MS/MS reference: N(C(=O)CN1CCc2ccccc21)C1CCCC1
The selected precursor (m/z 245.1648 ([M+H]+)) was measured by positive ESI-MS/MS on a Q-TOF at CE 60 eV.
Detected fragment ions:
S > 30 %: 115.0551, 117.0580, 132.0815
M 5–30 %: 77.0396, 79.0551, 103.0549, 105.0707, 130.0658
CCS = 162.3
